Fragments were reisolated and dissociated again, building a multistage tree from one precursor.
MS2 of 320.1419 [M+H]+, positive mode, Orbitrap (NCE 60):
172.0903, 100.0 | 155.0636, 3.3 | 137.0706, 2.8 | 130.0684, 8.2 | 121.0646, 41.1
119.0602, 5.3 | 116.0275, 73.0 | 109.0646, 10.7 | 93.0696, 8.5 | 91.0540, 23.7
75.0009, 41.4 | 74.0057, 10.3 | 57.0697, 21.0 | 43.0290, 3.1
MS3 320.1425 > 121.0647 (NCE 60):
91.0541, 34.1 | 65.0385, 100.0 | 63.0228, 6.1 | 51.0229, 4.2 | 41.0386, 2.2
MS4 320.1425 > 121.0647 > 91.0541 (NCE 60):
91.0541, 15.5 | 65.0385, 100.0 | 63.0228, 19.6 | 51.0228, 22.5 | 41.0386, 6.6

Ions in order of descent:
C16H22N3O2S+ -(C8H13N3OS)-> C8H9O+ -(CH2O)-> C7H7+
Which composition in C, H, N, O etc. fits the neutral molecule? C16H21N3O2S. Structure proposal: CC(C)(C)Cc1nnc(NC(=O)Cc2ccccc2OC)s1.
